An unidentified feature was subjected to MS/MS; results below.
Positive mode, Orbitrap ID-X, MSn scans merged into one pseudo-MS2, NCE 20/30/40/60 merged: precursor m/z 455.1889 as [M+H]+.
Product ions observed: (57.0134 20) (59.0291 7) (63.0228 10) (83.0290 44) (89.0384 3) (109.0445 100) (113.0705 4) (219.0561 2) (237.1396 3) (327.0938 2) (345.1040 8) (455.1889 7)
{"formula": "C24H24F2N4O3", "smiles": "c1cc(Cn2cc(C(=O)N3CCN(C(C)=O)CC3)c(OCc3ccc(F)cc3)n2)ccc1F"}
